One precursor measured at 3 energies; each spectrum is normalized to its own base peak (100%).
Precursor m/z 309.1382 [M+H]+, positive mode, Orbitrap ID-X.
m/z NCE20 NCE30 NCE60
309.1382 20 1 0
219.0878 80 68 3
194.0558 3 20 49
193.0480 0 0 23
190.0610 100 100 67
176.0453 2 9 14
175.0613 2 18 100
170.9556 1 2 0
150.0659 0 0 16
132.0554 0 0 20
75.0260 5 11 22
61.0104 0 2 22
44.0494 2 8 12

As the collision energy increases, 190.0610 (C9H8N3O2+) gives way to 175.0613 (C8H7N4O+) as the dominant ion.
- Major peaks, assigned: 219.0878 C10H11N4O2+; 190.0610 C9H8N3O2+; 176.0453 C8H6N3O2+; 175.0613 C8H7N4O+; 150.0659 C7H8N3O+; 132.0554 C7H6N3+; 75.0260 C3H7S+; 61.0104 C2H5S+
- Formula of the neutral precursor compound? C14H20N4O2S
- Elucidated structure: n1(C)ncc2c(OC)c(C(=O)NCCSC(C)C)cnc21
